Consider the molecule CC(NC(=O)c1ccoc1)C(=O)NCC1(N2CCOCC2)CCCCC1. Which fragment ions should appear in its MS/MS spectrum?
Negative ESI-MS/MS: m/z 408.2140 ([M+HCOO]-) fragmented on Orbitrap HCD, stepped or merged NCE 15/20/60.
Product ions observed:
- faint: 110.0242 [C5H4NO2-]
- moderate: 41.9980 [CNO-] 44.9977 67.0184 [C4H3O-] 94.0293 [C5H4NO-] 294.1823 [C15H24N3O3-]
- intense: 362.2084 [C19H28N3O4-]
